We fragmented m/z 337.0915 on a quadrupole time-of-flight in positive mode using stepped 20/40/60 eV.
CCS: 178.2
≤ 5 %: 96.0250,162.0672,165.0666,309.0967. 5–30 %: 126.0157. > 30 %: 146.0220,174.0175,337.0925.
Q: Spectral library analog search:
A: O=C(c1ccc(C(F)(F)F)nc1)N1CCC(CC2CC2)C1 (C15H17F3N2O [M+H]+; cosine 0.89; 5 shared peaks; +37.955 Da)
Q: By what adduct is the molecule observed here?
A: [M+H]+
Q: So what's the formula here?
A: C15H11F3N4O2
Q: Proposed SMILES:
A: c1ccc(-c2cc(NC(=O)c3ccc(C(F)(F)F)nc3)n(C)n2)o1
